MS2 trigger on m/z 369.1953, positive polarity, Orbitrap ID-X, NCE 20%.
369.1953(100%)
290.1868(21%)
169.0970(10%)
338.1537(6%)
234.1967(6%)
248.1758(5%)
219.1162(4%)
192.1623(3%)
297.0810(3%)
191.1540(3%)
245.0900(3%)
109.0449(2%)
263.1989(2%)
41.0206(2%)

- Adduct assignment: [M+H]+
- Which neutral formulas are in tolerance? C15H30F2N4S2 (+0.1 ppm), C17H28N4O3S (-0.5 ppm), C16H30ClFN2O4 (+0.6 ppm), C17H31ClF2N2S (+4.3 ppm); 26 CHNOPSFCl formulas within 5 ppm
- What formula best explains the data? C17H28N4O3S
- Losses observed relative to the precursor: CH5N (methylamine) to 338.1537
- Substructures: amide; morpholine; imidazole
- What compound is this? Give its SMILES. CN=S1(=O)CCC2(CC1)CN(C(=O)c1nc[nH]c1C(C)(C)C)CCO2
